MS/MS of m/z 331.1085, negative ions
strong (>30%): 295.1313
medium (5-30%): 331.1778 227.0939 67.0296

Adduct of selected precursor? [M+Cl]-
Which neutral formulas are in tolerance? C12H25FN2OS2 (-0.5 ppm), C12H25O6P (+0.8 ppm), C15H16N6O (+1.8 ppm), C11H21FN2O6 (+2.5 ppm); 16 CHNOPSFCl formulas within 5 ppm
Anyone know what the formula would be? C15H16N6O
Give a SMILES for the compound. CCc1cc(C(=O)NCc2cccnc2-n2ccnc2)n[nH]1
Which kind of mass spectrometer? Orbitrap ID-X
Collision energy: NCE 20
